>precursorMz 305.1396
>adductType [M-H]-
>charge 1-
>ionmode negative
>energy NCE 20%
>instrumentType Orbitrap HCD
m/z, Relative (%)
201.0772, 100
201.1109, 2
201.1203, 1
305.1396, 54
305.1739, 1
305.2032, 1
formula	C18H18N4O
smiles	O=c1nc(NCCc2ccccc2)[nH]nc1Cc1ccccc1
